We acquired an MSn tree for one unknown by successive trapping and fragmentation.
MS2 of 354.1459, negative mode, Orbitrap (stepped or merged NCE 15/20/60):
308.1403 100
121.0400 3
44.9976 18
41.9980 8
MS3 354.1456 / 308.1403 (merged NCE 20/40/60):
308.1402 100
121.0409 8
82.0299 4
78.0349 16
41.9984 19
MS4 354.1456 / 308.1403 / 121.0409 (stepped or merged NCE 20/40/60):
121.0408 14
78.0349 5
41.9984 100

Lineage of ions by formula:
C19H20N3O4-, minus CH2O2 gives C18H18N3O2-, minus C12H13NO gives C6H5N2O-
In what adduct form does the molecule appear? [M+HCOO]-. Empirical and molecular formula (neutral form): C18H19N3O2. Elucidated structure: C(NC(=O)c1cccnc1)C1CC(=O)N(Cc2ccccc2)C1.
